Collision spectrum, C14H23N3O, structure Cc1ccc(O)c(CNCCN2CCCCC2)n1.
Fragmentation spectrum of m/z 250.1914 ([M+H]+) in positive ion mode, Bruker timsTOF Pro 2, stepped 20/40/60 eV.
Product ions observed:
112.1123 (100)
122.0602 (23)
250.1918 (13)
165.1025 (11)
129.1390 (10)
94.0655 (8)
84.0807 (2)
Ion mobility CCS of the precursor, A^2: 156.8
